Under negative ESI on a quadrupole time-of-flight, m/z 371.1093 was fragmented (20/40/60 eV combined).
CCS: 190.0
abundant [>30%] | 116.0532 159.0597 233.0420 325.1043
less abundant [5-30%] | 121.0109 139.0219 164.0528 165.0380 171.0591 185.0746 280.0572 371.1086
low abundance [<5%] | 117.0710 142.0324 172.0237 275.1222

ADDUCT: [M+HCOO]-
FORMULA: C15H22N2O2S2
GROUPS: urea; thioether; benzene ring
SMILES: O=C(NCCS(=O)Cc1ccccc1)NC1CCCSC1
